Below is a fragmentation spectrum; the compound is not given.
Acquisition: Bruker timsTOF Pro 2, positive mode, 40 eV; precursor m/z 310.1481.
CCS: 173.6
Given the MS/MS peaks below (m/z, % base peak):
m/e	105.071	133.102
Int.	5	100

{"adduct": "[M+H]+", "neutral_mass": "309.1399", "precursor_ion": "C16H24NO3S+", "fragments": "133.102 C10H13+; 105.071 C8H9+", "formula": "C16H23NO3S", "groups": "amide, sulfone, benzene ring", "smiles": "c1c(C)cc(C)c(CC(=O)NC2CCS(=O)(=O)C2C)c1C"}
